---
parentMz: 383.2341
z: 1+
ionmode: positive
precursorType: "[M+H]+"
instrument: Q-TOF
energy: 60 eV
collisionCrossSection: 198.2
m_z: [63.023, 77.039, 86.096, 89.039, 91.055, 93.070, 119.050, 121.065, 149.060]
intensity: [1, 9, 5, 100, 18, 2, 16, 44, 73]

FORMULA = C23H30N2O3
GROUPS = amide; methoxy; tertiary amine; benzene ring; piperidine
SMILES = COCc1cccc(C(=O)NCC(c2ccccc2OC)N2CCCCC2)c1
NAME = 3-(methoxymethyl)-N-[2-(2-methoxyphenyl)-2-(piperidin-1-yl)ethyl]benzamide
